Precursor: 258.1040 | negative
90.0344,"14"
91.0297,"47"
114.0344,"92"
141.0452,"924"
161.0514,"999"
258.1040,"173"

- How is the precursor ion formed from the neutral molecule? [M-H]-
- Candidate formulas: C6H18FN5O3S (-0.6 ppm), C17H13N3 (+1.3 ppm), C9H14F5N3 (+1.9 ppm), C14H14FN3O (-3.1 ppm); 7 CHNOPSFCl formulas within 5 ppm
- Suggest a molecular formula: C14H14FN3O
- Annotated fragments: 161.0514 C9H6FN2-, 141.0452 C9H5N2-
- Assigned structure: O=C(NCC1CC1)c1cc(-c2ccn[nH]2)ccc1F
- Instrument: Orbitrap ID-X
- Collision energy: NCE 20/30/60 merged
